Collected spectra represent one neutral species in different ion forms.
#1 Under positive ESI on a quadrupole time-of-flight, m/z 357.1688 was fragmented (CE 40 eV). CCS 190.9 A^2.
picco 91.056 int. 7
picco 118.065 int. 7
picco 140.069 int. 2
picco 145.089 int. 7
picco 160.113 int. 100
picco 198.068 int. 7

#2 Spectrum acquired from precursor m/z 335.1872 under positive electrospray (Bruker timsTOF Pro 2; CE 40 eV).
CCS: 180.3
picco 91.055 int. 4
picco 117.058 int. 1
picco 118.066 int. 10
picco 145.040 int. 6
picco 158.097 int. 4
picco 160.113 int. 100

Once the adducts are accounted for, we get 334.1796 from 357.1688 as [M+Na]+, 334.1799 from 335.1872 as [M+H]+.
1. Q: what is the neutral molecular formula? C20H22N4O
2. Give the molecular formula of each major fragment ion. from the [M+Na]+ precursor, 160.113 C11H14N+, 145.089 C10H11N+, 118.065 C8H8N+, 91.056 C7H7+
3. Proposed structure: c1cccc(CN(C)C(=O)c2cn3ccccc3n2)c1N1CCCC1
